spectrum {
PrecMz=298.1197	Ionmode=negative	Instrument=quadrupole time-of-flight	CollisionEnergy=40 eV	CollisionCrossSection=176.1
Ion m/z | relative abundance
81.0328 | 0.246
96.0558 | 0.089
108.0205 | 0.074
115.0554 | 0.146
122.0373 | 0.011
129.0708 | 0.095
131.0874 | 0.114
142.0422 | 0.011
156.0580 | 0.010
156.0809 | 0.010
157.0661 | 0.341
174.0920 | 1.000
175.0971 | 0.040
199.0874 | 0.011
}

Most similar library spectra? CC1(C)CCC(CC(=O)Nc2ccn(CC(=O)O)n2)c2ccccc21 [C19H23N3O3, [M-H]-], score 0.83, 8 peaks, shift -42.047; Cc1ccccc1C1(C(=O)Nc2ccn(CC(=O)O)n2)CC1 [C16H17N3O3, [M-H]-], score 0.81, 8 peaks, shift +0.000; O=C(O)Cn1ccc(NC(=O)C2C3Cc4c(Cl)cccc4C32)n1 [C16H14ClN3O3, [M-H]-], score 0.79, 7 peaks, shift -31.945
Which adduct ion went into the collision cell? [M-H]-
Best-fit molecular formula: C16H17N3O3
Give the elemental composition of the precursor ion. C16H16N3O3-
Which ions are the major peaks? 174.0920 C11H12NO-, 157.0661 C11H9O-, 115.0554 C9H7-
Can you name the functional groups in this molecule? carboxylic acid, amide, benzene ring, pyrazole
Assigned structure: Cc1ccccc1C1CC1C(=O)Nc1ccn(CC(=O)O)n1
